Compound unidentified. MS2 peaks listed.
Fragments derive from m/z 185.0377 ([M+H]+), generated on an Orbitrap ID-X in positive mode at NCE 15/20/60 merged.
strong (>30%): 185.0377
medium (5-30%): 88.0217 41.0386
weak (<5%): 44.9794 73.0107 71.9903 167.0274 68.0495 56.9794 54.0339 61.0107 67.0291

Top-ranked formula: C7H8N2O2S. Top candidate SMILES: O=C(O)c1csc(NC2CC2)n1. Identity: 2-(cyclopropylamino)-1,3-thiazole-4-carboxylic acid.
